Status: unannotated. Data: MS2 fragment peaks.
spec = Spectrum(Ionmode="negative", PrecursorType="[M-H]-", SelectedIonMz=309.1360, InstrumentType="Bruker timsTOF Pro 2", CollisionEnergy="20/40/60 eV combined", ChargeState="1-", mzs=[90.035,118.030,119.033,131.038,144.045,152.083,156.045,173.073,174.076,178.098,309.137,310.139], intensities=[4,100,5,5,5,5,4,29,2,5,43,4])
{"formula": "C17H18N4O2", "name": "4-({1-[2-(3,5-dimethyl-1H-pyrazol-4-yl)acetyl]azetidin-3-yl}oxy)benzonitrile", "smiles": "Cc1n[nH]c(C)c1CC(=O)N1CC(Oc2ccc(C#N)cc2)C1"}
